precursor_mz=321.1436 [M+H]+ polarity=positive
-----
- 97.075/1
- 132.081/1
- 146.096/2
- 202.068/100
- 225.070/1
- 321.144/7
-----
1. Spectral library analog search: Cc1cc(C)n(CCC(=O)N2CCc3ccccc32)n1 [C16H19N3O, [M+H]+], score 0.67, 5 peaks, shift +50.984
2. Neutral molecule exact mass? 320.1359
3. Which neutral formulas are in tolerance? C9H23ClF2N6S (+0.5 ppm), C17H21FN2OS (+1.4 ppm), C15H23F2O3P (+3.2 ppm); 22 CHNOPSFCl formulas within 5 ppm
4. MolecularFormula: C17H21FN2OS
5. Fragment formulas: 202.068 C12H12NS+
6. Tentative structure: c1sc(CCc2ccccc2)nc1CN1CC(F)CC1CO
7. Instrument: Orbitrap ID-X
8. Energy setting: 30% (normalized)
